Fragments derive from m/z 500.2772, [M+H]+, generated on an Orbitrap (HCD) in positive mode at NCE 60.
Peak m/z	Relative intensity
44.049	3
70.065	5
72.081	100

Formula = C28H33N7O2
Fragments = 72.081 C4H10N+; 70.065 C4H8N+
Class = Organoheterocyclic compounds > Indoles and derivatives > N-alkylindoles
Groups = amide; methoxy; tertiary amine; aniline nitrogen; benzene ring; indole; pyrimidine
Smiles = C=CC(=O)Nc1cc(Nc2nccc(-c3cn(C)c4ccccc34)n2)c(OC)cc1N(C)CCN(C)C
Name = osimertinib
